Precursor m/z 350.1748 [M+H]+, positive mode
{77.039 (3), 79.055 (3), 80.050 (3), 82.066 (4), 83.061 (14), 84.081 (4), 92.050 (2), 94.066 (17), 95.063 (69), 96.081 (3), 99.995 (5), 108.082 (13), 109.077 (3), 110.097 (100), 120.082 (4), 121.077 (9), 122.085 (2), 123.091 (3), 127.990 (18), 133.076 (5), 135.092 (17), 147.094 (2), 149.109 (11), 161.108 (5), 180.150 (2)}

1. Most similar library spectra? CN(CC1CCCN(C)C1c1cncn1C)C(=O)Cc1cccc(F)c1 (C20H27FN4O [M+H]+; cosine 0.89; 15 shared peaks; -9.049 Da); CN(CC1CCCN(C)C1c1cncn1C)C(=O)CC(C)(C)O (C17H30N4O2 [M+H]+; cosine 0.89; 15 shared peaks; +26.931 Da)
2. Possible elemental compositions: C17H24ClN5O (+1.7 ppm), C15H28NO6P (+6.0 ppm), C17H29ClFNOS (+9.4 ppm); 49 CHNOPSFCl formulas within 10 ppm
3. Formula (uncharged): C17H24ClN5O
4. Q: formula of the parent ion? C17H25ClN5O+
5. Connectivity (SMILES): CN(CC1CCCN(C)C1c1cncn1C)C(=O)c1cc(Cl)c[nH]1
6. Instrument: Bruker timsTOF Pro 2
7. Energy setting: 60 eV
8. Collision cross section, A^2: 183.6
